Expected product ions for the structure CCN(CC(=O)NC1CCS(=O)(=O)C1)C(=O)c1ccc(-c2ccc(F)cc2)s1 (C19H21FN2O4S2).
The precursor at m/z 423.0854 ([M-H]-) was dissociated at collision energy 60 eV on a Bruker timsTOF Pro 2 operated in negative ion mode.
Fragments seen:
# tall (above 30% of base peak)
98.0122
# medium (5-30%)
63.9627; 78.9859; 127.0517; 177.0184
# short (below 5%)
216.0211
Ion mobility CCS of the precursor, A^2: 203.9
